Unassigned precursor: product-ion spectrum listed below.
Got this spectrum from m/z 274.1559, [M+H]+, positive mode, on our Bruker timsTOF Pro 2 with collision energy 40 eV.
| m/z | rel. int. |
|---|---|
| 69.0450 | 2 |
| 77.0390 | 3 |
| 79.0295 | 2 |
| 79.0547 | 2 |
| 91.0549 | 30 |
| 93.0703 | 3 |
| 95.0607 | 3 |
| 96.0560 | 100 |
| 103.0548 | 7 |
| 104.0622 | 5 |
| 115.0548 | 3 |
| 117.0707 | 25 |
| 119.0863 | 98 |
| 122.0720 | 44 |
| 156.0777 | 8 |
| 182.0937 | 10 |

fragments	182.0937 C8H12N3O2+, 156.0777 C6H10N3O2+, 122.0720 C6H8N3+, 119.0863 C9H11+, 117.0707 C9H9+, 103.0548 C8H7+, 96.0560 C4H6N3+, 91.0549 C7H7+
diagnostic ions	91.0549 = benzyl/tropylium; 77.0390 = phenyl
formula	C15H19N3O2
rdbe	8
smiles	COC(=O)Cn1ccc(NC(C)c2ccccc2C)n1
